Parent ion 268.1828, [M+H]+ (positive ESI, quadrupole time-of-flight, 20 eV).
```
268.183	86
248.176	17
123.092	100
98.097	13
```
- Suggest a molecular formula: C14H22FN3O
- Predicted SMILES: CC(C)(C(=O)N1CCCC(C)(F)C1)c1cnn(C)c1
